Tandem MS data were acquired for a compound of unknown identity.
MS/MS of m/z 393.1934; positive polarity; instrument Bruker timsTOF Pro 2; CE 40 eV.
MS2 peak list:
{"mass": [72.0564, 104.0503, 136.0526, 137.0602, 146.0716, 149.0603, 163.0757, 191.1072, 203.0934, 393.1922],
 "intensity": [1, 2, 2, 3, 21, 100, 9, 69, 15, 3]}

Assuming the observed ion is [M+H]+, M is 393.1934 - 1.0073 = 392.1861 Da.
Candidates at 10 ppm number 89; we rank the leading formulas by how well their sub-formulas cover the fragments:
C19H25FN4O4 +0.4 ppm, 100%
C20H29N2O4P -0.9 ppm, 100%
C21H29ClN2O3 -1.4 ppm, 100%
C22H24N4O3 +3.3 ppm, 100%
Result: C22H24N4O3 (+3.3 ppm, RDBE 13). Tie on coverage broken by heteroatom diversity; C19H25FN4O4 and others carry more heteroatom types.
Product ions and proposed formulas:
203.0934 C10H11N4O+, loss of C12H14O2
191.1072 C12H15O2+, loss of C10H10N4O
163.0757 C10H11O2+, loss of C12H14N4O
149.0603 C9H9O2+, loss of C13H16N4O
146.0716 C8H8N3+, loss of C14H17NO3
Substructure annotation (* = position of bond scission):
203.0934 *NC(=O)Cn1cnc(-c2ccccc2)n1
191.1072 *C(c1ccc2c(c1)OCCO2)C(C)C
149.0603 *C(*)c1ccc2c(c1)OCCO2
146.0716 *n1cnc(-c2ccccc2)n1
Structure: CC(C)C(NC(=O)Cn1cnc(-c2ccccc2)n1)c1ccc2c(c1)OCCO2 (C22H24N4O3).
